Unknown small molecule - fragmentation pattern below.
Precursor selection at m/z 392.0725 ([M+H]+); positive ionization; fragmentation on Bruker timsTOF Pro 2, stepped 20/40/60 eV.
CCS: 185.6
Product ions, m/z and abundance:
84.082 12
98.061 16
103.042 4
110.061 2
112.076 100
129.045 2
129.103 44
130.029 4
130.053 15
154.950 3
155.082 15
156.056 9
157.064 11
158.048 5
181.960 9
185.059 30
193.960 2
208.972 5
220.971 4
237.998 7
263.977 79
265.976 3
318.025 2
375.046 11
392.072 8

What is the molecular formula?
C16H18BrN5O2
Canonical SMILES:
CN(C(=O)Nc1cnn(-c2ccccc2Br)c1)C1CC(C(N)=O)C1
